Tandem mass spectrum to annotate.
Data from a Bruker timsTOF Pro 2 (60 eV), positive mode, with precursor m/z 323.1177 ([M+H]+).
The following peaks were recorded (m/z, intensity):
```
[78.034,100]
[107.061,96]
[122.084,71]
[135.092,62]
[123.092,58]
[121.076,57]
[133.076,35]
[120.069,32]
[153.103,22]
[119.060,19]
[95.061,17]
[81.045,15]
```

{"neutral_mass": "322.1100", "precursor_ion": "C14H19N4O3S+", "fragments": "122.084 C7H10N2+; 107.061 C6H7N2+; 78.034 C5H4N+", "formula": "C14H18N4O3S", "rdbe": "8", "groups": "sulfonamide; pyridine; imidazole", "name": "N-{[(2R,3S)-2-(1-methyl-1H-imidazol-2-yl)oxolan-3-yl]methyl}pyridine-3-sulfonamide", "smiles": "C1(CNS(=O)(=O)c2cccnc2)CCOC1c1nccn1C"}
